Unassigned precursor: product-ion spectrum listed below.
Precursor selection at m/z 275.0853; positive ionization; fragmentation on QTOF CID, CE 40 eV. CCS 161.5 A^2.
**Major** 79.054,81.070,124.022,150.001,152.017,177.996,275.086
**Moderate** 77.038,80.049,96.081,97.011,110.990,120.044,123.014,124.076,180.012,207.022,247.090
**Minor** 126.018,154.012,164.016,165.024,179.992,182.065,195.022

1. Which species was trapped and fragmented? [M+H]+
2. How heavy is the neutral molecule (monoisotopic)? 274.0776
3. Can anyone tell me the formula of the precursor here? C14H15N2O2S+
4. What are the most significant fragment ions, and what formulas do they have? 247.090 C13H15N2OS+; 177.996 C8H4NO2S+; 152.017 C7H6NOS+; 150.001 C7H4NOS+; 124.022 C6H6NS+; 81.070 C6H9+; 80.049 C5H6N+; 79.054 C6H7+
5. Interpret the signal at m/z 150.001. C7H4NOS+
6. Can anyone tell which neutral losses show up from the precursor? CO (carbon monoxide) to 247.090
7. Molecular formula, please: C14H14N2O2S
8. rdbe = 9
9. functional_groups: amide, piperidine, pyrrolidine, furan, thiazole
10. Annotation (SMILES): O=C(c1cnc(-c2ccco2)s1)N1CC2CCC1C2
